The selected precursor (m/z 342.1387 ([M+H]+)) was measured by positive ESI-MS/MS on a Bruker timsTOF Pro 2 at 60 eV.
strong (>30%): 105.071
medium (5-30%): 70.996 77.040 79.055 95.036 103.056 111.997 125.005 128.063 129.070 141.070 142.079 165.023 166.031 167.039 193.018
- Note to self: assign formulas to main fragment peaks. 105.071 C8H9+; 79.055 C6H7+; 77.040 C6H5+
- Give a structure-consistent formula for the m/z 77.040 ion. C6H5+
- Molecular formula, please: C17H19N5OS
- Double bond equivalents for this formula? 11
- Structure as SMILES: CCN(Cc1cccc(C)c1)C(=O)c1sc(-c2nnc[nH]2)nc1C
